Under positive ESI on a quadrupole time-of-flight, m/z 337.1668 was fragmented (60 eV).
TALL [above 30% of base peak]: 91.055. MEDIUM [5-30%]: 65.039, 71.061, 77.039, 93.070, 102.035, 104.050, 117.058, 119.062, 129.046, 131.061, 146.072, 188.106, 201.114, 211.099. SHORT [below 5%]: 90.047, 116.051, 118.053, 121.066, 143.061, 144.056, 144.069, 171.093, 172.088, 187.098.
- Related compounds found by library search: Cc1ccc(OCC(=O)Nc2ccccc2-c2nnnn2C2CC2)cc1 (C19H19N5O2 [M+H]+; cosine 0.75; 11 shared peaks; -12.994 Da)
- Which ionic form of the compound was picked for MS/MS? [M+H]+
- If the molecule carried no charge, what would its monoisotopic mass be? 336.1586
- Formulas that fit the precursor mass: C19H20N4O2 (+2.7 ppm), C15H28O6S (-3.4 ppm), C14H26FN2O4P (-5.6 ppm), C10H23F3N4O5 (-7.5 ppm), C17H19F3N4 (+9.9 ppm); 43 CHNOPSFCl formulas within 10 ppm
- So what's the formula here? C19H20N4O2
- Substructures: amide; benzene ring
- Output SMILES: c1(C)ccc(OCC(=O)Nc2ccccc2-c2nc(CC)n[nH]2)cc1
